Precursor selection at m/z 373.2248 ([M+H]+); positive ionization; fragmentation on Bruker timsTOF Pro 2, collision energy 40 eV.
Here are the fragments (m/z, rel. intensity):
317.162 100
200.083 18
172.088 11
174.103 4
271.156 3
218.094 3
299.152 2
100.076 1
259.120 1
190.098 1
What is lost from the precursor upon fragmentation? C4H8 (butene) to 317.162
So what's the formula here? C20H28N4O3
Predicted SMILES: Cc1nn(C(C)(C)C)c2nc(C3CC3)cc(C(=O)N3CC(O)CC3CO)c12
